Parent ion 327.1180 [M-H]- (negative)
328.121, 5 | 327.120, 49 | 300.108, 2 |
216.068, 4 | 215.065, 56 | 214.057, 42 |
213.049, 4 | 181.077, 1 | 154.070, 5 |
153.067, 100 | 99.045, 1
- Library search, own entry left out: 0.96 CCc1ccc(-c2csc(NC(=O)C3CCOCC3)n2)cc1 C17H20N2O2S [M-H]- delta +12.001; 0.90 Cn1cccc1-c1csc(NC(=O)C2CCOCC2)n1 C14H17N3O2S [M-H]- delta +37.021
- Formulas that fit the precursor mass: C13H23F2O5P (+0.5 ppm), C18H20N2O2S (+2.2 ppm), C15H24N2O2S2 (-8.1 ppm), C9H19F2N6O3P (+8.7 ppm); 60 CHNOPSFCl formulas within 10 ppm
- Assigned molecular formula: C18H20N2O2S
- PRECURSOR_FORMULA: C18H19N2O2S-
- Functional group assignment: amide; benzene ring; thiazole
- Structure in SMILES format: O=C(Nc1nc(-c2ccc3c(c2)CCC3)cs1)C1CCCOC1
- Instrument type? Bruker timsTOF Pro 2
- Energy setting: 40 eV
- CCS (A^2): 190.6
